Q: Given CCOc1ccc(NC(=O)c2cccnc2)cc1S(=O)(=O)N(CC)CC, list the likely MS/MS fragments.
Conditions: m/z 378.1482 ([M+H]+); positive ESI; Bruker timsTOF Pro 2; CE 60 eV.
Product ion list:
dominant [above 30% of base peak] at m/z 78.034 [C5H4N+],106.029 [C6H4NO+].
intermediate [5-30%] at m/z 72.081 [C4H10N+],80.049 [C5H6N+],168.070,197.071 [C12H9N2O+].
minor [below 5%] at m/z 65.039,91.054 [C7H7+],108.045 [C6H6NO+],134.060 [C8H8NO+],135.068 [C8H9NO+],142.066,169.076 [C11H9N2+],227.082 [C13H11N2O2+].
